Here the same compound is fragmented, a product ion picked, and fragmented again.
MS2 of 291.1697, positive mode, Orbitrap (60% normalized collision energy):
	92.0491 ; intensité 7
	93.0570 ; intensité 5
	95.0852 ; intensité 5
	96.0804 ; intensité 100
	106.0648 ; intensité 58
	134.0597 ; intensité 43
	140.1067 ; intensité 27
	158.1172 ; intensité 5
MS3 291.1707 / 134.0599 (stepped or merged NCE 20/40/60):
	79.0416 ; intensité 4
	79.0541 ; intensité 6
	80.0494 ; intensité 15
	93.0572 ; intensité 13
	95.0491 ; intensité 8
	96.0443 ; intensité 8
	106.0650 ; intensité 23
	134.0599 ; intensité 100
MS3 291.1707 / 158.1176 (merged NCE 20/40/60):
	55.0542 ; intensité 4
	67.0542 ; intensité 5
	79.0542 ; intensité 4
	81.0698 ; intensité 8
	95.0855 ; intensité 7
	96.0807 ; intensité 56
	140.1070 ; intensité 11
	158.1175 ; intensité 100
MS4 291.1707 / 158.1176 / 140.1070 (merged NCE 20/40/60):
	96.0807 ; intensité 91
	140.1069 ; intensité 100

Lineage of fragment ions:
C16H23N2O3+, minus C8H15NO2 gives C8H8NO+
C16H23N2O3+, minus C8H7NO gives C8H16NO2+, minus H2O gives C8H14NO+
1. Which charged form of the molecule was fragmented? [M+H]+
2. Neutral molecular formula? C16H22N2O3
3. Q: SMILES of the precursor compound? O=C(CCc1cccnc1)N1CCCC(CCC(=O)O)C1
